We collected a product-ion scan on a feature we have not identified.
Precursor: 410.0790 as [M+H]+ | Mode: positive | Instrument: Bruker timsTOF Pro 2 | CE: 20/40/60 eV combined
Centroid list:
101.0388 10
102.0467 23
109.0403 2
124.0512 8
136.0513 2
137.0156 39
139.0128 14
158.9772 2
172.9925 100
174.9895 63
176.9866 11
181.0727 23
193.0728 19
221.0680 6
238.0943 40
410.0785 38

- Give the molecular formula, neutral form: C17H17Cl2N5O3
- Which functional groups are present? amide; benzene ring; imidazole; pyrimidine; aryl chloride
- Tentative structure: CC(NC(=O)Cn1cnc2c1c(=O)n(C)c(=O)n2C)c1ccc(Cl)cc1Cl
- What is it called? N-[1-(2,4-dichlorophenyl)ethyl]-2-(1,3-dimethyl-2,6-dioxo-2,3,6,7-tetrahydro-1H-purin-7-yl)acetamide
